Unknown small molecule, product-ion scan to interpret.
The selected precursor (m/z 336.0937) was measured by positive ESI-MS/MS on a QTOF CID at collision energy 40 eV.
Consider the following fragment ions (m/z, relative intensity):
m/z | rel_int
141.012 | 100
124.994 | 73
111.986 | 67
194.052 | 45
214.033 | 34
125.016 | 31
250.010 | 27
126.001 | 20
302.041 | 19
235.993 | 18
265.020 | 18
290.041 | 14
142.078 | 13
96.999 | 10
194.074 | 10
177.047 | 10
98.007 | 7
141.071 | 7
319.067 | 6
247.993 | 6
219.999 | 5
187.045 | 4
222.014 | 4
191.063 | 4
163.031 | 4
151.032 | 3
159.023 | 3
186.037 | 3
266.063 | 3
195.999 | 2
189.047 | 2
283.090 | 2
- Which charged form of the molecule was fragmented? [M+H]+
- Exact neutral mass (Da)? 335.0859
- Report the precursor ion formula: C16H19ClN3OS+
- Based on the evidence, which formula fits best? C16H18ClN3OS
- Unsaturation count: 9
- Proposed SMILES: NCc1nc(C(=O)N2CCCC2Cc2ccccc2Cl)cs1
